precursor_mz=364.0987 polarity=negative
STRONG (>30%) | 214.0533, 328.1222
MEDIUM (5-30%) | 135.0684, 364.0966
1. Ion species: [M+Cl]-
2. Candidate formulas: C15H23NO5S (-1.2 ppm), C13H20ClF4N3 (+3.4 ppm), C19H15N5O (+5.0 ppm); 19 CHNOPSFCl formulas within 5 ppm
3. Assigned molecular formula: C15H23NO5S
4. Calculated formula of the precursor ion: C15H23ClNO5S-
5. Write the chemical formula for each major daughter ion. 328.1222 C15H22NO5S-; 214.0533 C9H12NO3S-
6. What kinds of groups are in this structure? alcohol, methoxy, sulfonamide, benzene ring
7. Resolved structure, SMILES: COc1cc(C)c(C)cc1S(=O)(=O)NCC1(O)CCOCC1
8. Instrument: Orbitrap ID-X
9. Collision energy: NCE 15/20/60 merged
